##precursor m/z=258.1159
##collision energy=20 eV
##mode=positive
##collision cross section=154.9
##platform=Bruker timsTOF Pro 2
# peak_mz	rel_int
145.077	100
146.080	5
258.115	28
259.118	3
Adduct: [M+H]+
Candidate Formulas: C10H21F2NS2 (+1.1 ppm), C13H12FN5 (+3.7 ppm), C9H17F2NO5 (+4.5 ppm); 17 CHNOPSFCl formulas within 10 ppm
Formula: C13H12FN5
Precursor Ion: C13H13FN5+
Fragments: 145.077 C9H9N2+
Smiles: Cn1c(CNc2ncc(F)cn2)nc2ccccc21
Name: 5-fluoro-N-[(1-methyl-1H-1,3-benzodiazol-2-yl)methyl]pyrimidin-2-amine
